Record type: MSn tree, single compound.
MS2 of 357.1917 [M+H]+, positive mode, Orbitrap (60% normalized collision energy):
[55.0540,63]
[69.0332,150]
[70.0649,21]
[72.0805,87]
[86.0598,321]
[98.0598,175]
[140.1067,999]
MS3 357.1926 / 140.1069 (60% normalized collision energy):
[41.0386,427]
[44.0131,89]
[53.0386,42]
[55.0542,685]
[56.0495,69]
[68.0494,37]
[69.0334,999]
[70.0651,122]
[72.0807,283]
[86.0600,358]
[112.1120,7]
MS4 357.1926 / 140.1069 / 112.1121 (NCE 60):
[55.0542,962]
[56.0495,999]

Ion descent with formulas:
C19H25N4O3+, minus C11H11N3O2 gives C8H14NO+, minus CO gives C7H14N+
Q: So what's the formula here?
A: C19H24N4O3
Q: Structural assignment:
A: COc1ccccc1-c1cc(NC(=O)C(C(C)C)N2CCCC2=O)n[nH]1
